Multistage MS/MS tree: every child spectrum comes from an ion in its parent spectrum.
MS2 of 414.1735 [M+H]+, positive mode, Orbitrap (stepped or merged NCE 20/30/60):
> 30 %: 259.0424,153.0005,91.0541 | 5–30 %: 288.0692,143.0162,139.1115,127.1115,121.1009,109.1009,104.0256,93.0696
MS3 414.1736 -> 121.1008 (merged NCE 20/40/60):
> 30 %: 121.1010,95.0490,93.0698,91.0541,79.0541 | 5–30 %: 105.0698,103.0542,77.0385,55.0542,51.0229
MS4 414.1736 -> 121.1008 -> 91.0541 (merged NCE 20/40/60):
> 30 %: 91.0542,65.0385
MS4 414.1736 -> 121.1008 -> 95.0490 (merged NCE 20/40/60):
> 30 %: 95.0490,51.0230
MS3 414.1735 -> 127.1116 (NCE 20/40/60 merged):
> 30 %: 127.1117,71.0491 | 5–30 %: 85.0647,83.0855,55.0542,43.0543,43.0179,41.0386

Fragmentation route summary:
C23H28NO4S+ -(C14H15NO4S)-> C9H13+ -(C2H6)-> C7H7+
C23H28NO4S+ -(C15H13NO3S)-> C8H15O+
- Elemental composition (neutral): C23H27NO4S
- Putative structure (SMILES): CC1(CNC(=O)c2cccc(S(=O)(=O)Cc3ccccc3)c2)CCOC1C1CC1
